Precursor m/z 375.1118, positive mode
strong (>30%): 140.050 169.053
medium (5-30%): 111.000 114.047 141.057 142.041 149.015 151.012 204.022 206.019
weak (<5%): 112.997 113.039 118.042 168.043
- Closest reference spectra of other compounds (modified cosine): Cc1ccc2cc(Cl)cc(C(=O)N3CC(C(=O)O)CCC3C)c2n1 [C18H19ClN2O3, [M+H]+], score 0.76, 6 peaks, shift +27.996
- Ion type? [M+H]+
- State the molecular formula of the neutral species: C19H19ClN2O4
- What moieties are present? amide; alcohol; benzene ring; pyridine; aryl chloride
- Write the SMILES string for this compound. O=C(c1cc(Oc2ccccc2Cl)ccn1)N(C1CC1)C1COCC1O
- Which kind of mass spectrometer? Bruker timsTOF Pro 2
- CE: 60 eV
- Collision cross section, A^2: 185.2
